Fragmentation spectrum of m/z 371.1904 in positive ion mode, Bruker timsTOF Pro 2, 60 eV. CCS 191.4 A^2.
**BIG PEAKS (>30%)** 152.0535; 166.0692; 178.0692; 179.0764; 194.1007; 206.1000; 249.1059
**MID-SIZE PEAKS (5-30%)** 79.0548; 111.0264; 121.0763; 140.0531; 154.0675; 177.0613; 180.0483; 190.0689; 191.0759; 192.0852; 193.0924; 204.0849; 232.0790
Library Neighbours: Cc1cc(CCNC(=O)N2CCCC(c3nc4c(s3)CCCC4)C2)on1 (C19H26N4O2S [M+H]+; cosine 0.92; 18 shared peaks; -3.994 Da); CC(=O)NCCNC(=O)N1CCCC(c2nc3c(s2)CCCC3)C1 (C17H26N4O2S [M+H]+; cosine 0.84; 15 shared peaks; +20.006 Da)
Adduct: [M+H]+
Neutral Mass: 370.1827
Formula: C20H26N4OS
Fragments: 249.1059 C13H17N2OS+, 194.1007 C11H16NS+, 178.0692 C10H12NS+, 166.0692 C9H12NS+, 152.0535 C8H10NS+
Smiles: CNc1ccc(NC(=O)N2CCCC(c3nc4c(s3)CCCC4)C2)cc1
